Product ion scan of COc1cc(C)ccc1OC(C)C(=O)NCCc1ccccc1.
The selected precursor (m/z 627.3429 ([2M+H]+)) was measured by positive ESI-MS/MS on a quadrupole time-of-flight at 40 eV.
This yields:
[107.0497, 16]; [122.0969, 30]; [131.0837, 13]; [132.0938, 14]; [135.0818, 11]; [148.1147, 50]; [165.0909, 97]; [176.1050, 39]; [314.1713, 100]
CCS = 250.4
